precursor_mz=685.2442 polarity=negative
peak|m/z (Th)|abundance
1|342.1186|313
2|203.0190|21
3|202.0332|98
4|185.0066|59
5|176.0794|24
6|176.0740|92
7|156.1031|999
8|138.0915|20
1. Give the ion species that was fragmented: [2M-H]-
2. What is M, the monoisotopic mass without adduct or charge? 343.1254
3. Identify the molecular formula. C16H22FNO4S
4. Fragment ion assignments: 342.1186 C16H21FNO4S-, 176.0740 C7H14NO2S-, 156.1031 C8H14NO2-
5. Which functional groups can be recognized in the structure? carboxylic acid, sulfonamide, benzene ring, aryl fluoride
6. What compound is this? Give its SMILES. Cc1cc(F)ccc1CS(=O)(=O)NC1CCCCC1CC(=O)O
7. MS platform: Bruker timsTOF Pro 2
8. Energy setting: 60 eV
9. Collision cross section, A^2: 247.8
